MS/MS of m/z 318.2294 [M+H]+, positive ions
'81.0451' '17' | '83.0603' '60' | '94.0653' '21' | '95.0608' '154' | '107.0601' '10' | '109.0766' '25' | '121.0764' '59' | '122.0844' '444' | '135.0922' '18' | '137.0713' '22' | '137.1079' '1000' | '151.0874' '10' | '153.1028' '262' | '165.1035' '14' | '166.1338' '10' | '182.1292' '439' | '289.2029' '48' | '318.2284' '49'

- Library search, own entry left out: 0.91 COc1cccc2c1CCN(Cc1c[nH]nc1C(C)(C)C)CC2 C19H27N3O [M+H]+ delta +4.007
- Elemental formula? C17H27N5O
- Product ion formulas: 182.1292 C9H16N3O+, 137.1079 C8H13N2+, 122.0844 C7H10N2+
- Candidate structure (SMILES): Cn1nccc1C1OCCC1CNCc1c[nH]nc1C(C)(C)C
- Name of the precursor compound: [(3-tert-butyl-1H-pyrazol-4-yl)methyl]({[(2R,3S)-2-(1-methyl-1H-pyrazol-5-yl)oxolan-3-yl]methyl})amine
- Instrument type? Bruker timsTOF Pro 2
- Energy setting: 20/40/60 eV combined
- CCS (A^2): 179.4
